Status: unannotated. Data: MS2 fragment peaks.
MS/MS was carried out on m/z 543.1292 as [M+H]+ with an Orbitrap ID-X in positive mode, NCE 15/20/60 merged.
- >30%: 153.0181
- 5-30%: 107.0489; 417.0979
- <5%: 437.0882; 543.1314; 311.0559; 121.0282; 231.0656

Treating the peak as [M+H]+ leaves a neutral of 543.1292 - 1.0073 = 542.1219 Da.
340 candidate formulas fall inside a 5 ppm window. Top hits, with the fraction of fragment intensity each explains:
C23H22N6O8S -0.1 ppm, 100%
C26H19ClN8O4 +0.3 ppm, 100%
C31H26O5S2 -0.4 ppm, 100%
C30H22O10 +1.2 ppm, 100%
Equal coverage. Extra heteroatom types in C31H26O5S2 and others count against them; C30H22O10 stands (+1.2 ppm, RDBE 20).
My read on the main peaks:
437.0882 C23H17O9+, loss of C7H6O
417.0979 C24H17O7+, loss of C6H6O3
311.0559 C17H11O6+, loss of C13H12O4
231.0656 C13H11O4+, loss of C17H12O6
153.0181 C7H5O4+, loss of C23H18O6
121.0282 C7H5O2+, loss of C23H18O8
107.0489 C7H7O+, loss of C23H16O9
What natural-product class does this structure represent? Shikimates and Phenylpropanoids > Flavonoids > Flavanones
Candidate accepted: O=C1c2c(O)cc(O)cc2OC(c2ccc(O)cc2)C1C1C(=O)c2c(O)cc(O)cc2OC1c1ccc(O)cc1, C30H22O10.
